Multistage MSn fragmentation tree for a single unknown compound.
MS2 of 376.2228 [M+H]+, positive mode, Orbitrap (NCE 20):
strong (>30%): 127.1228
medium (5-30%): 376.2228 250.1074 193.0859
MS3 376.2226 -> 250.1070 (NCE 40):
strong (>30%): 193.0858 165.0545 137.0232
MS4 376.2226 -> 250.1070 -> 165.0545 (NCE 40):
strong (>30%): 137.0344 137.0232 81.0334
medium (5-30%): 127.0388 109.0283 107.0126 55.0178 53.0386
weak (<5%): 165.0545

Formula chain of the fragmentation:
C20H30N3O4+ -(C7H14N2)-> C13H16NO4+ -(C4H7NO)-> C9H9O3+
Elemental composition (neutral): C20H29N3O4
Report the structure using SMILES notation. CCOc1ccc(C(=O)NCC(=O)N2CCN3CCCC3C2)cc1OCC
Name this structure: 3,4-diethoxy-N-(2-{octahydropyrrolo[1,2-a]pyrazin-2-yl}-2-oxoethyl)benzamide
